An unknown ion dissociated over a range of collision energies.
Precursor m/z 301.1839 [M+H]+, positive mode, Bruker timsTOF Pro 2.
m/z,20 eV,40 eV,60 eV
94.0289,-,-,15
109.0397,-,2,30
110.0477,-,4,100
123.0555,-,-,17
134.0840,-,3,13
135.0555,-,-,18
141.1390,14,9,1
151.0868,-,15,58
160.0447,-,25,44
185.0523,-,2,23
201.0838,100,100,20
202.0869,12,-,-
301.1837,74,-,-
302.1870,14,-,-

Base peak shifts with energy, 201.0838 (C9H11F2N2O+) first, then 110.0477 (C5H6N2O+) at the top of the ramp.
- Assign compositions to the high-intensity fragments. 201.0838 C9H11F2N2O+, 185.0523 C8H7F2N2O+, 160.0447 C6H6F2N2O+, 151.0868 C8H11N2O+, 141.1390 C8H17N2+, 135.0555 C7H7N2O+, 134.0840 C8H10N2+, 123.0555 C6H7N2O+
- Molecular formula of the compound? C14H22F2N4O
- Connectivity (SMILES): CC(CNc1ccc(OC(F)F)cn1)N1CCN(C)CC1
- Name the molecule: 5-(difluoromethoxy)-N-[2-(4-methylpiperazin-1-yl)propyl]pyridin-2-amine
